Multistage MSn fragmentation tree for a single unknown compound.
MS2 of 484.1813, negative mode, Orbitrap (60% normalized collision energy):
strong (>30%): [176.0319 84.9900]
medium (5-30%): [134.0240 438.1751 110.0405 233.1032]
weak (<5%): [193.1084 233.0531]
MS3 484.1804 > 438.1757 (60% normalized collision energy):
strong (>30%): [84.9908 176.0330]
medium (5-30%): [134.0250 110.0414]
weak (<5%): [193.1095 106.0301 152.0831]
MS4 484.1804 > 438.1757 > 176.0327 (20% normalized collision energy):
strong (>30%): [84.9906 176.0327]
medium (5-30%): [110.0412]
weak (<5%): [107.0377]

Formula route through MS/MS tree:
C21H25F3N5O5- -(CH2O2)-> C20H23F3N5O3- -(C13H18N4O2)-> C7H5F3NO-
{"adduct": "[M+HCOO]-", "formula": "C20H24F3N5O3", "smiles": "Cn1nc(C2CCN(CC(=O)Nc3ccc(OC(F)(F)F)cc3)CC2)n(C2CC2)c1=O"}
